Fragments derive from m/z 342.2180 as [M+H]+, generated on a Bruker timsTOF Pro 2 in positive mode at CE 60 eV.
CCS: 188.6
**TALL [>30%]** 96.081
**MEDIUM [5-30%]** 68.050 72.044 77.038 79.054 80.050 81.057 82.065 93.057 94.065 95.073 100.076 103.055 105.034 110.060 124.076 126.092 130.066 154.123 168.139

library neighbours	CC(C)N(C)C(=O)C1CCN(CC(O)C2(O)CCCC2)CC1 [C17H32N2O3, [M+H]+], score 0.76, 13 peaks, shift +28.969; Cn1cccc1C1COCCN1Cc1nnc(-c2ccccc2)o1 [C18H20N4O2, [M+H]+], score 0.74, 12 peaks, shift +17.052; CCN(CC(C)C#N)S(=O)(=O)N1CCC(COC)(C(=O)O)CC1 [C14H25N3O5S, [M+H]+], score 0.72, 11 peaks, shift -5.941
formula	C20H27N3O2
fragments	168.139 C10H18NO+; 96.081 C6H10N+; 95.073 C6H9N+
diagnostic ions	77.038 = phenyl
smiles	CCN(CC)C(=O)C1CCN(Cc2cc(-c3ccccc3)on2)CC1
